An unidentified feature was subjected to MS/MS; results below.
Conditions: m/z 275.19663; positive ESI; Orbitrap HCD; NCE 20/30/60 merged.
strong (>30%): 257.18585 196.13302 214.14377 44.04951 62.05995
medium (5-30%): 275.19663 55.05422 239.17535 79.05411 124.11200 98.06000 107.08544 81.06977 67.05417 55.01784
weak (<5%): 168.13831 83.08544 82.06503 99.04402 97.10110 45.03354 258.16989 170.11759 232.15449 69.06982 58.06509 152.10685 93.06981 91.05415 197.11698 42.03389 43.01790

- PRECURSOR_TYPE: [M+H]+
- exact_mass_neutral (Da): 274.1893
- Parent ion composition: C13H27N2O4+
- For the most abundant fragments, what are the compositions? 257.18585 C13H25N2O3+, 214.14377 C11H20NO3+, 196.13302 C11H18NO2+, 62.05995 C2H8NO+, 44.04951 C2H6N+
- Assignment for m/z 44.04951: C2H6N+
- Losses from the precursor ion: H2O (water) to 257.18585
- Molecular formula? C13H26N2O4
- Rings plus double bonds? 2
- What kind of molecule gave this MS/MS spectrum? Organic nitrogen compounds > Organonitrogen compounds > Amines
- functional_groups: amide; alcohol; long alkyl chain
- Proposed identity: Adelmidrol
- Structure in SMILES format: O=C(CCCCCCCC(=O)NCCO)NCCO
